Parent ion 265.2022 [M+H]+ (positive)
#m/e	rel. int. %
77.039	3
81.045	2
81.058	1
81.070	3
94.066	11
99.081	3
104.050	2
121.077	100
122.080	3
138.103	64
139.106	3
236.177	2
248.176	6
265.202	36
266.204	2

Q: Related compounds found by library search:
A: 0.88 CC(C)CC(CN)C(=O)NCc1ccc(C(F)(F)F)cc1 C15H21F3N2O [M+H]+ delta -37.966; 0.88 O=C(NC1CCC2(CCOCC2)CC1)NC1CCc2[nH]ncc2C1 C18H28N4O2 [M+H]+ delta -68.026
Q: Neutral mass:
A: 264.1950
Q: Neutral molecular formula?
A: C14H24N4O
Q: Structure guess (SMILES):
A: CC(C)CC(CN)C(=O)NC1CCc2[nH]ncc2C1
Q: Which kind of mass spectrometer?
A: Bruker timsTOF Pro 2
Q: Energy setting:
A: 20/40/60 eV combined
Q: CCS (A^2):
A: 168.4
